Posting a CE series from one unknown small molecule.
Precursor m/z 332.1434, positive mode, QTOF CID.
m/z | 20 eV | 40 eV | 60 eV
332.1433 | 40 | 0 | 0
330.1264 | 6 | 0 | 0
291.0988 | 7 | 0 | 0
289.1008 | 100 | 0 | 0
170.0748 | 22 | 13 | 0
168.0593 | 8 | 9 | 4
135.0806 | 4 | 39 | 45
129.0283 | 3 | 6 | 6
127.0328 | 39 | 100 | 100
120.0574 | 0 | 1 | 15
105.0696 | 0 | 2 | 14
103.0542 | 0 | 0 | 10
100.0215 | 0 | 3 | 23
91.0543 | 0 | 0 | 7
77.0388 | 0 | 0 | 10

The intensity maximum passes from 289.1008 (C15H17N2O2S+) at low energy to 127.0328 (C5H7N2S+) at high energy.
Adduct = [M+H]+
Fragments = 289.1008 C15H17N2O2S+; 170.0748 C7H12N3S+; 135.0806 C9H11O+; 127.0328 C5H7N2S+; 105.0696 C8H9+
Formula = C17H21N3O2S
Smiles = COc1cc(CC(=O)Nc2nc3c(s2)CN(C)CC3)ccc1C
Name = 2-(3-methoxy-4-methylphenyl)-N-{5-methyl-4H,5H,6H,7H-[1,3]thiazolo[5,4-c]pyridin-2-yl}acetamide
